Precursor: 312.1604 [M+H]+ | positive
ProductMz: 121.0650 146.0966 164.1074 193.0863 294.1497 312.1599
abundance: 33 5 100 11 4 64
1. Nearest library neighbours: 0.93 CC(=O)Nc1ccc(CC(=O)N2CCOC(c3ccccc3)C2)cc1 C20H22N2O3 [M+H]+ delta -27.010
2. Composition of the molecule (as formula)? C19H21NO3
3. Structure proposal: COc1ccc(CC(=O)N2CCOC(c3ccccc3)C2)cc1
4. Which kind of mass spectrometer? Bruker timsTOF Pro 2
5. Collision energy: 20 eV
6. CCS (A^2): 178.7
